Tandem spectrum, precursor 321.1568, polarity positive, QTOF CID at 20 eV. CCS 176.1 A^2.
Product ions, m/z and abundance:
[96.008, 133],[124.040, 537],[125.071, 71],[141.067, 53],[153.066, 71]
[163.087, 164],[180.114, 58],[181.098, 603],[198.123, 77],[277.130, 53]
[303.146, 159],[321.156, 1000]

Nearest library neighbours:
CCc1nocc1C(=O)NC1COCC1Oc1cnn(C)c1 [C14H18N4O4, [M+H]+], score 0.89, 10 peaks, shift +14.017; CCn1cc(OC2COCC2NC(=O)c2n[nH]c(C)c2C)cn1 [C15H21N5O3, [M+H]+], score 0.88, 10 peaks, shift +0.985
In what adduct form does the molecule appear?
[M+H]+
Give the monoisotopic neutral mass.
320.1485
Which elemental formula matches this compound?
C15H20N4O4
Which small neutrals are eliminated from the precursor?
H2O (water) to 303.146
Elucidated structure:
CCc1nocc1C(=O)NC1COCC1Oc1cnn(CC)c1
State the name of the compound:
3-ethyl-N-[(3S,4S)-4-[(1-ethyl-1H-pyrazol-4-yl)oxy]oxolan-3-yl]-1,2-oxazole-4-carboxamide
